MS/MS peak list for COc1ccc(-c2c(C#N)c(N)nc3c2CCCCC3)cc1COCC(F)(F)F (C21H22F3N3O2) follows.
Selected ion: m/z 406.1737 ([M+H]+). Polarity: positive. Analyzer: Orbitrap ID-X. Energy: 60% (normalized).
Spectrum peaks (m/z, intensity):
210.102 23
220.087 15
233.096 17
234.103 26
235.111 17
246.102 30
247.110 19
248.118 26
259.111 21
260.118 19
261.126 27
274.134 49
276.150 43
278.166 18
291.137 16
292.144 23
293.153 44
306.160 60
308.139 100
406.174 61
